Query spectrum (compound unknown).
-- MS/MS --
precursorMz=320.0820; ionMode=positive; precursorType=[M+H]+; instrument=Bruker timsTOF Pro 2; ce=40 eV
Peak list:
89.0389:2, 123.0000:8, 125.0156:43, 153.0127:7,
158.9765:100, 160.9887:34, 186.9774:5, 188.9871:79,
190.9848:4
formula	C14H19Cl2NO3
groups	alcohol; methoxy; secondary amine; benzene ring; aryl chloride
smiles	COc1c(Cl)cc(Cl)cc1CNCC1(O)CCOCC1
